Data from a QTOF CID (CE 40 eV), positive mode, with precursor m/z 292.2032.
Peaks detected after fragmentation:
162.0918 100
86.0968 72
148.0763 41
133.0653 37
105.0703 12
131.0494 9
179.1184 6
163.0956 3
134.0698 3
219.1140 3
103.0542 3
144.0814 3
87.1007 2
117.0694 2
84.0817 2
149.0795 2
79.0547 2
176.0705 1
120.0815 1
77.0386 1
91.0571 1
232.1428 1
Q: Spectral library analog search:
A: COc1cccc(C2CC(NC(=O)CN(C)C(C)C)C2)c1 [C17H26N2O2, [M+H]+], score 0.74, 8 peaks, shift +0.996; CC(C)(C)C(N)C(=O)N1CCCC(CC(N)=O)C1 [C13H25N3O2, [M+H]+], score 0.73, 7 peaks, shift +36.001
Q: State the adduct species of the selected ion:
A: [M+H]+
Q: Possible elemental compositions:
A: C9H25N9S (+1.9 ppm), C16H25N3O2 (+4.3 ppm), C11H23F2N7 (-8.2 ppm); 10 CHNOPSFCl formulas within 10 ppm
Q: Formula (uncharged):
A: C16H25N3O2
Q: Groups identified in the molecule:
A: amide; tertiary amine; benzene ring
Q: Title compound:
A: N-methyl-3-(2-{2-[methyl(propan-2-yl)amino]acetamido}ethyl)benzamide
Q: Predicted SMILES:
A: CNC(=O)c1cccc(CCNC(=O)CN(C)C(C)C)c1
